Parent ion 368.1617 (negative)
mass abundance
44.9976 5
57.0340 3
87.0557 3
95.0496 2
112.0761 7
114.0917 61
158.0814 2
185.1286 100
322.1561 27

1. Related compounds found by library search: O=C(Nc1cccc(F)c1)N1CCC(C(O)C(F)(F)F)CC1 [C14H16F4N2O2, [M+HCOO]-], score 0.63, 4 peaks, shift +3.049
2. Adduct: [M+HCOO]-
3. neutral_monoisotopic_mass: 323.1645
4. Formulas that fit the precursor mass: C16H25ClF3N (+2.3 ppm), C14H22ClN7 (+3.0 ppm), C16H22FN3O3 (-3.2 ppm); 14 CHNOPSFCl formulas within 5 ppm
5. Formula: C16H22FN3O3
6. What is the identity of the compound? 3-(3-Ethylureido)cyclohexyl (4-fluorophenyl)carbamate
7. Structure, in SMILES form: C(C)NC(=O)NC1CCCC(OC(=O)Nc2ccc(F)cc2)C1
8. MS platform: Orbitrap ID-X
9. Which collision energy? merged NCE 15/20/60
